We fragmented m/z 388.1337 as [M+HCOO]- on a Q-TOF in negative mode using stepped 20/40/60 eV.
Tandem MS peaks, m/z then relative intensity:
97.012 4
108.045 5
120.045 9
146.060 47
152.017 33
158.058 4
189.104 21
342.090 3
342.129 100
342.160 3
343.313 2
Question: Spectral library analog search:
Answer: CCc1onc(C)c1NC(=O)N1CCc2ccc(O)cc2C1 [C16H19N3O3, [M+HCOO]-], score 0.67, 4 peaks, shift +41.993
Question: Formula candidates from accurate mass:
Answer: C18H21N3O2S (+0.1 ppm), C15H19F6NO (-4.6 ppm), C10H26ClN7S2 (-7.2 ppm), C10H17F4N7O2 (-7.3 ppm); 58 CHNOPSFCl formulas within 10 ppm
Question: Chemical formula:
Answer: C18H21N3O2S
Question: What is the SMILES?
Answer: Cc1cscc1CNC(=O)N1CC2CC(C1)c1cccc(=O)n1C2
